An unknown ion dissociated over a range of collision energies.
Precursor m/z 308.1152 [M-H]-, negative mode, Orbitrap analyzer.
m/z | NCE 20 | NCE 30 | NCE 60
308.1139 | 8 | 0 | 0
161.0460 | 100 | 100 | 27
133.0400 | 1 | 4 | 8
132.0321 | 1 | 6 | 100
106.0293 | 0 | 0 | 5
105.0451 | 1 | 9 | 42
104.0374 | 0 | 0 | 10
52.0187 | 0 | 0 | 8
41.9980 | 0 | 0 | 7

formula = C16H15N5O2
smiles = O=C(NCCc1ccccc1)Nc1ccc2[nH]nnc(=O)c2c1
